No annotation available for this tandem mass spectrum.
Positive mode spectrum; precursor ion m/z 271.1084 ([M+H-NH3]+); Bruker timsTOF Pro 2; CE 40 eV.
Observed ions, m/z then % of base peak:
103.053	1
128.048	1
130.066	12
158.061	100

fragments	158.061 C10H8NO+; 130.066 C9H8N+
formula	C15H17N3O3
rdbe	9
groups	amide; benzene ring; indole; morpholine
name	4-(1-methyl-1H-indole-3-carbonyl)morpholine-3-carboxamide
smiles	Cn1cc(C(=O)N2CCOCC2C(N)=O)c2ccccc21
